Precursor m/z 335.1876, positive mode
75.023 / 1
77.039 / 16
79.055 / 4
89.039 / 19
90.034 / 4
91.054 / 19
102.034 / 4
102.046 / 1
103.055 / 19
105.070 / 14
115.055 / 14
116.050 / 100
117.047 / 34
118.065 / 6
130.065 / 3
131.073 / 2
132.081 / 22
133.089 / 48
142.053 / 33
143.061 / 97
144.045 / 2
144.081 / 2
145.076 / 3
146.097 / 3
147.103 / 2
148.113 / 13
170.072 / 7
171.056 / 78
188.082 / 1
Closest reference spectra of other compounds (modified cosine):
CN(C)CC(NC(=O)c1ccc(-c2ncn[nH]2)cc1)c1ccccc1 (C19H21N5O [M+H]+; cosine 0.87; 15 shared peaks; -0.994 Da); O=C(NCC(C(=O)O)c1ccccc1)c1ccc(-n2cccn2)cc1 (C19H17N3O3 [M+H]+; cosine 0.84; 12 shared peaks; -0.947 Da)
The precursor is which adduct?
[M+H]+
Formulas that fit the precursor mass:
C17H23FN4O2 (-0.5 ppm), C19H27ClN2O (-2.6 ppm), C20H22N4O (+2.9 ppm), C12H26F4N4S (-3.3 ppm), C14H24F2N4O3 (-4.0 ppm); 31 CHNOPSFCl formulas within 10 ppm
Which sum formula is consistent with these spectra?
C20H22N4O
Give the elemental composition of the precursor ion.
C20H23N4O+
Translate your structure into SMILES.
CN(C)CC(NC(=O)c1ccc(-n2cccn2)cc1)c1ccccc1
Instrument:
Bruker timsTOF Pro 2
CE:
60 eV
CCS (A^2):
189.8
